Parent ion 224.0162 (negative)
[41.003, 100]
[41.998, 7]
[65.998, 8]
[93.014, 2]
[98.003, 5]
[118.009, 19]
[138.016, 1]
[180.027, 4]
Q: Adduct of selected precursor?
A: [M-H]-
Q: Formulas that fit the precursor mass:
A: C10H5F2NO3 (-1.2 ppm), C5H6ClF2N5O (+2.6 ppm), C5H11N3O3S2 (-3.1 ppm), C6H12NO4PS (+4.5 ppm); 9 CHNOPSFCl formulas within 5 ppm
Q: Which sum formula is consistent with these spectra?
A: C10H5F2NO3
Q: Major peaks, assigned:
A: 180.027 C9H4F2NO-; 65.998 C3NO-
Q: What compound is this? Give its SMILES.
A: O=C(O)c1cc(-c2cc(F)ccc2F)no1
Q: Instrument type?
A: Orbitrap ID-X
Q: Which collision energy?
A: NCE 60%
